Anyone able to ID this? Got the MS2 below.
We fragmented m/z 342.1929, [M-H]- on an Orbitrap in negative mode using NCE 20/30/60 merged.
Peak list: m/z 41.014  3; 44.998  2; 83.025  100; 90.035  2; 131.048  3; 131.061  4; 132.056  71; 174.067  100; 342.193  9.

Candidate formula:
C18H25N5O2
Elucidated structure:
Cc1nc(-c2cccc(NC(=O)NCCC3CCN(C)CC3)c2)no1
